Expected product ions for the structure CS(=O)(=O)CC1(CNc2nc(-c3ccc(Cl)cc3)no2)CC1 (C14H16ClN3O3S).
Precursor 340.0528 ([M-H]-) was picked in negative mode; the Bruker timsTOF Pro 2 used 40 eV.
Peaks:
m/z 63.9641 <31> "O2S-"; 78.9867 <100> "CH3O2S-"; 115.0305 <7> "C7H3N2-"; 151.0064 <19> "C7H4ClN2-"; 194.0127 <43> "C8H5ClN3O-"; 206.0121 <12> "C9H5ClN3O-"; 206.0191 <4>; 260.0610 <5> "C13H11ClN3O-"
